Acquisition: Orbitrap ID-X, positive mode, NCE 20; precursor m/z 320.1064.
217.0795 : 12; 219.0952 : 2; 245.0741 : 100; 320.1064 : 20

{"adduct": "[M+H]+", "formula": "C15H17N3O3S", "precursor_ion": "C15H18N3O3S+", "groups": "carboxylic acid, amide, nitrile, thioether, pyridine", "smiles": "N#Cc1cc2c(nc1SCC(=O)NCC(=O)O)CCCCC2", "name": "({[(3-cyano-6,7,8,9-tetrahydro-5H-cyclohepta[b]pyridin-2-yl)sulfanyl]acetyl}amino)acetic acid"}
